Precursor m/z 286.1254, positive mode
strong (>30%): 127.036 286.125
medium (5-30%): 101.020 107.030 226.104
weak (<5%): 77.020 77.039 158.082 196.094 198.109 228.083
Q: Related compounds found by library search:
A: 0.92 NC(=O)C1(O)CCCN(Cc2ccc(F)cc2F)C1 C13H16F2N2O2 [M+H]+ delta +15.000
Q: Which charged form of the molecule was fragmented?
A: [M+H]+
Q: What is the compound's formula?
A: C14H17F2NO3
Q: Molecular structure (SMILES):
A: COC(=O)C1CN(Cc2cccc(F)c2F)CC(C)O1
Q: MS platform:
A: Bruker timsTOF Pro 2
Q: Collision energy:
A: stepped 20/40/60 eV
Q: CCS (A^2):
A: 164.0
